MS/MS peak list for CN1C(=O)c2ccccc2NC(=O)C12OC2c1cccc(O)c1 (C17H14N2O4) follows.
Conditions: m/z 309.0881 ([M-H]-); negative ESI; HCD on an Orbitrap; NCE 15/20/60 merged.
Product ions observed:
41.998; 0.21 <CNO->
102.035; 0.26 <C7H4N->
121.030; 1.00 <C7H5O2->
159.057; 0.46 <C9H7N2O->
175.051; 0.83 <C9H7N2O2->
252.066; 0.15 <C15H10NO3->
266.081; 0.18 <C16H12NO3->
309.087; 0.41 <C17H13N2O4->
